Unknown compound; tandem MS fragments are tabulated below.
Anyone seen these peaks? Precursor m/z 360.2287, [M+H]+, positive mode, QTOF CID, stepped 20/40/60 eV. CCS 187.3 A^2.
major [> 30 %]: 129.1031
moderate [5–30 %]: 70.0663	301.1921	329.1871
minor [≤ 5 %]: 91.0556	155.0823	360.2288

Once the [M+H]+ adduct is accounted for, M = 360.2287 - 1.0073 = 359.2214 Da.
Candidates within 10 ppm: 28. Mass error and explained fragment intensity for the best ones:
C20H29N3O3 +1.5 ppm, 79%
C17H30FN3O4 -1.7 ppm, 82%
C14H30N7O2P +4.4 ppm, 82%
C13H26FN9O2 +5.8 ppm, 82%
Equal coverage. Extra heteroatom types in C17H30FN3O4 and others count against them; C20H29N3O3 stands (+1.5 ppm, RDBE 8).
Peak-by-peak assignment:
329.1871 C19H25N2O3+, loss of methylamine (CH5N)
301.1921 C18H25N2O2+, loss of C2H5NO
129.1031 C6H13N2O+, loss of C14H17NO2
91.0556 C7H7+, loss of C13H23N3O3; benzyl/tropylium
70.0663 C4H8N+, loss of C16H22N2O3; pyrrolinium (proline/pyrrolidine immonium)
Fragments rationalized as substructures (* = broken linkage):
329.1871 *C(=O)C1CCCN1C(=O)NC1CC(OCc2ccccc2)C1(C)C
301.1921 *C1CCCN1C(=O)NC1CC(OCc2ccccc2)C1(C)C
129.1031 *N1CCCC1C(=O)NC
91.0556 *Cc1ccccc1
Record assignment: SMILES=CNC(=O)C1CCCN1C(=O)NC1CC(OCc2ccccc2)C1(C)C; formula=C20H29N3O3
Note: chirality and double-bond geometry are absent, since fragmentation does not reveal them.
